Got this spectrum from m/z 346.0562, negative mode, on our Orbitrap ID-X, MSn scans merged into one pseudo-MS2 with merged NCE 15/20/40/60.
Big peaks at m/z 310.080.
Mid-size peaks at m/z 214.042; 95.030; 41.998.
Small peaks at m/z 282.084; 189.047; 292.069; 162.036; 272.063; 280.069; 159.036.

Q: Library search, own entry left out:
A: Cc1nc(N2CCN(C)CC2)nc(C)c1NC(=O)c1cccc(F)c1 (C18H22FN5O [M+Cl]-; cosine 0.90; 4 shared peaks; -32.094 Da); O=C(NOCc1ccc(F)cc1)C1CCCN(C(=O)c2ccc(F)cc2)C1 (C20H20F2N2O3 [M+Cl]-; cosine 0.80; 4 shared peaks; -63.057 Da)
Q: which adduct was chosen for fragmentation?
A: [M+Cl]-
Q: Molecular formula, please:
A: C17H11F2N3O
Q: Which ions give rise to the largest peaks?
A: 310.080 C17H10F2N3O-; 282.084 C16H10F2N3-; 214.042 C11H5FN3O-; 95.030 C6H4F-; 41.998 CNO-
Q: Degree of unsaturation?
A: 13
Q: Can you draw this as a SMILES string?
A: O=C(Nc1cnc(-c2ccc(F)cc2)nc1)c1ccc(F)cc1
